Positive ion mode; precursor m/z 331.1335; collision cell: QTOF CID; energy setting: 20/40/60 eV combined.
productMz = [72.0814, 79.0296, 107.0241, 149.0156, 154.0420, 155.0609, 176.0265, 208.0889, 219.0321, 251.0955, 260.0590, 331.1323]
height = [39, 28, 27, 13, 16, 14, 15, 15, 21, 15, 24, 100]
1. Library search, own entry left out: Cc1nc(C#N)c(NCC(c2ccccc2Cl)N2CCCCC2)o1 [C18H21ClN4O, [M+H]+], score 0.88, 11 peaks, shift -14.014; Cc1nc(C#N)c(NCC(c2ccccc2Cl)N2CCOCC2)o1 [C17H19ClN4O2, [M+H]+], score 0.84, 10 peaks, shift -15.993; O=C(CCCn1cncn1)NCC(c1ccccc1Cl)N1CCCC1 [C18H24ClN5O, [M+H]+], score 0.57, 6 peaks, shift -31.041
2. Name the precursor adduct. [M+H]+
3. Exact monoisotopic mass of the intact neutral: 330.1247
4. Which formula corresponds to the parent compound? C17H19ClN4O
5. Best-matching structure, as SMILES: Cc1nc(C#N)c(NCC(c2ccccc2Cl)N2CCCC2)o1
